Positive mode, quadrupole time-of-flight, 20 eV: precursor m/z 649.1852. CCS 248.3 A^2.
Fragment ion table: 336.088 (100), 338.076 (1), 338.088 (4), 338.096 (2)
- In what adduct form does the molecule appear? [2M+Na]+
- State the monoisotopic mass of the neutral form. 313.0984
- Best-fit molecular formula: C14H19NO5S
- RDBE: 6
